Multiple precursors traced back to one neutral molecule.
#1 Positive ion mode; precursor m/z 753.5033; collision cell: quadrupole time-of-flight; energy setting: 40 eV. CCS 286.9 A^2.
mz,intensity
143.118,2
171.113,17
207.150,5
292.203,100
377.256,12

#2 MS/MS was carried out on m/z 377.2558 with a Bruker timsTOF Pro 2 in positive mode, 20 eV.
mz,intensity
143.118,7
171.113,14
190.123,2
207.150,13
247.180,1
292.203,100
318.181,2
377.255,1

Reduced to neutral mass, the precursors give 376.2480 from 753.5033 as [2M+H]+, 376.2485 from 377.2558 as [M+H]+.
Formula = C20H32N4O3
Fragments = from the [M+H]+ precursor, 292.203 C16H26N3O2+; 207.150 C12H19N2O+; 171.113 C8H15N2O2+; 143.118 C7H15N2O+
Smiles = CCCNC(=O)NC(C)(C)C(=O)NCc1ccc(C(=O)N(C)C(C)C)cc1
